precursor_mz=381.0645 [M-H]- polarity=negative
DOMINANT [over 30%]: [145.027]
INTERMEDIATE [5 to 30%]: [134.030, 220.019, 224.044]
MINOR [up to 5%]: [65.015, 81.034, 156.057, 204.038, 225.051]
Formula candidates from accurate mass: C16H13F3N4O2S (+1.7 ppm), C12H15N8O3PS (-2.0 ppm), C9H21F2N4O4PS2 (+2.1 ppm), C12H17Cl2F5N4 (-8.5 ppm); 190 CHNOPSFCl formulas within 10 ppm
Deduce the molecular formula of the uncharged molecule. C16H13F3N4O2S
Write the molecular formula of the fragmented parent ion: C16H12F3N4O2S-
Annotated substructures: sulfonamide, benzene ring, pyridine, pyrazole, trifluoromethyl
Canonical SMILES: O=S(=O)(Nc1ccn(Cc2ccccn2)n1)c1ccccc1C(F)(F)F
Which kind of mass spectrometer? Bruker timsTOF Pro 2
CE: 60 eV
Collision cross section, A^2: 179.7
